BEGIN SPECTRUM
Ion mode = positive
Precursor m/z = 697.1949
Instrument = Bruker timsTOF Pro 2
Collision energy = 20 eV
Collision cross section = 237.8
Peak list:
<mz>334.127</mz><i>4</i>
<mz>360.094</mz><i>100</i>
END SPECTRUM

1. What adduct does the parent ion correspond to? [2M+Na]+
2. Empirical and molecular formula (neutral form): C16H14F3N3O2
